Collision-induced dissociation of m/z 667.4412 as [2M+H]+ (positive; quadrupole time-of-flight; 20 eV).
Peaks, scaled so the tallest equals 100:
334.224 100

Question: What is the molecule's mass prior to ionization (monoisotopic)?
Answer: 333.2165
Question: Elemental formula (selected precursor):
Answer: C34H55N10O4+
Question: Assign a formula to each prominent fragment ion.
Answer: 334.224 C17H28N5O2+
Question: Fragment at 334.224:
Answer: C17H28N5O2+
Question: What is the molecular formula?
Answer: C17H27N5O2
Question: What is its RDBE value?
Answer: 7
Question: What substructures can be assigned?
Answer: amide, urea, piperidine, pyrazole
Question: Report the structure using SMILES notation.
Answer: CCc1cc(NC(=O)C2CCCN(C(=O)NC3CCCC3)C2)[nH]n1
Question: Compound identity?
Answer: N1-cyclopentyl-N3-(3-ethyl-1H-pyrazol-5-yl)piperidine-1,3-dicarboxamide
